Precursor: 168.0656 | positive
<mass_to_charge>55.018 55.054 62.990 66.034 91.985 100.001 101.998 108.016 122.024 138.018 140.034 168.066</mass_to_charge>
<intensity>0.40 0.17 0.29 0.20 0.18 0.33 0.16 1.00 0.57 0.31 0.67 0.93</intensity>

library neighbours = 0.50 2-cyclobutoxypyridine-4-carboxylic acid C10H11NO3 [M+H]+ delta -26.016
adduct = [M+H]+
neutral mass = 167.0582
candidate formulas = C8H9NO3 (+0.5 ppm), C6H11F2NS (+1.8 ppm)
formula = C8H9NO3
neutral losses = C2H4 (ethylene) to 140.034
smiles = O=C(O)c1ncoc1C1CCC1
instrument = Orbitrap ID-X, MSn scans merged into one pseudo-MS2
collision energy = merged NCE 20/30/40/60
